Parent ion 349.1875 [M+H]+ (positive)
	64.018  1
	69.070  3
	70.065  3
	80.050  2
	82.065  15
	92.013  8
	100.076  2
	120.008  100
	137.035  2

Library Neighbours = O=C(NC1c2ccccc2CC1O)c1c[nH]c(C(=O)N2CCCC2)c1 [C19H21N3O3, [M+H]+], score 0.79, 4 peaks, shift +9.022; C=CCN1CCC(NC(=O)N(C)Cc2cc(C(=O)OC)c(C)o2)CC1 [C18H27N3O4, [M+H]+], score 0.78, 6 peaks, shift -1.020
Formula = C17H24N4O4
Fragments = 120.008 C6H2NO2+, 92.013 C5H2NO+, 82.065 C5H8N+
Smiles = NC(=O)c1cc(C(=O)N2CCC(NC(=O)C3CCCC3)C(O)C2)c[nH]1
Instrument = Bruker timsTOF Pro 2
Collision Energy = 60 eV
Ccs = 189.8
